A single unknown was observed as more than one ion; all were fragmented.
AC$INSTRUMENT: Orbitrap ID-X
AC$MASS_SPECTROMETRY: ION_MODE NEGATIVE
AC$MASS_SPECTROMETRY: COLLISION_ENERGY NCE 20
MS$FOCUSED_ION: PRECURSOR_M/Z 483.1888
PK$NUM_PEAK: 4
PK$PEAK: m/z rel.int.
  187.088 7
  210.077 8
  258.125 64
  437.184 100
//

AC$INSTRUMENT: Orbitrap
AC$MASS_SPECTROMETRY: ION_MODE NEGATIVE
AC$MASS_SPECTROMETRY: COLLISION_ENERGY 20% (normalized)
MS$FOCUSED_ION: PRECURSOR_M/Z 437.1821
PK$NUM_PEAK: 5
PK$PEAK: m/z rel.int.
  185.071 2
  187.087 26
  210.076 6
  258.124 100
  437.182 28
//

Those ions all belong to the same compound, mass 438.1906 from 483.1888 as [M+HCOO]-; 438.1894 from 437.1821 as [M-H]-.
{"formula": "C23H26N4O5", "fragments": "from the [M-H]- precursor, 258.124 C14H16N3O2-", "smiles": "CCNC(=O)CCc1nc2ccccc2n(CC(=O)Nc2cc(OC)cc(OC)c2)c1=O", "name": "3-(4-{[(3,5-DIMETHOXYPHENYL)CARBAMOYL]METHYL}-3-OXO-3,4-DIHYDROQUINOXALIN-2-YL)-N-ETHYLPROPANAMIDE"}
